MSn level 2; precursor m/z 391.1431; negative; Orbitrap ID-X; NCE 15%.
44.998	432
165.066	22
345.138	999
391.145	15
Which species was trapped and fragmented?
[M+HCOO]-
Which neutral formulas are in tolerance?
C19H23ClN2O2 (+0.3 ppm), C16H24ClFN2O3 (-3.0 ppm), C13H23F4N2O2P (+4.5 ppm); 33 CHNOPSFCl formulas within 5 ppm
Based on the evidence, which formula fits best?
C19H23ClN2O2
Main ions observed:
345.138 C19H22ClN2O2-
Which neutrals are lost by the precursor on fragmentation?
CH2O2 (formic acid from the adduct) to 345.138
Propose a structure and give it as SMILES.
Cn1cccc1C(O)CNC(=O)C1(c2ccc(Cl)cc2)CCCC1
